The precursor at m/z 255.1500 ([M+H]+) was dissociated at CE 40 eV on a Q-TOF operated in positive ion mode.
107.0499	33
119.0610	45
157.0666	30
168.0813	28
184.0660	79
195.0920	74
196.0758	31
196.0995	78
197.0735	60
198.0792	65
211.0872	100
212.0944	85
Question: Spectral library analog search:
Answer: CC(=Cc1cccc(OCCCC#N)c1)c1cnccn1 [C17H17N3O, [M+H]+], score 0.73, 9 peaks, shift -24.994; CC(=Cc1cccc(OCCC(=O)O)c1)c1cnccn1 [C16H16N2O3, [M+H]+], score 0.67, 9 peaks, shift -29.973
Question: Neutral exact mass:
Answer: 254.1419
Question: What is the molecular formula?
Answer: C16H18N2O
Question: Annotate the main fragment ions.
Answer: 212.0944 C13H12N2O+, 211.0872 C13H11N2O+, 198.0792 C12H10N2O+, 197.0735 C12H9N2O+, 196.0995 C13H12N2+, 196.0758 C13H10NO+, 195.0920 C13H11N2+, 119.0610 C7H7N2+
Question: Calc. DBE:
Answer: 9
Question: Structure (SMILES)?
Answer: CC(=Cc1ccc(OC(C)C)cc1)c1cnccn1
